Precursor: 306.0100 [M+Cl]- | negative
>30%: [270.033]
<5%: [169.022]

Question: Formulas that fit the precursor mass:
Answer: C10H13ClF3NS (-1.2 ppm), C11H11FNO4P (-1.4 ppm), C12H11ClFNO3 (-2.0 ppm); 15 CHNOPSFCl formulas within 5 ppm
Question: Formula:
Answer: C12H11ClFNO3
Question: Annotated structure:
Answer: CN1C(=O)CC(C(=O)O)C1c1ccc(Cl)c(F)c1
Question: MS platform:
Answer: Orbitrap ID-X
Question: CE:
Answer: NCE 15
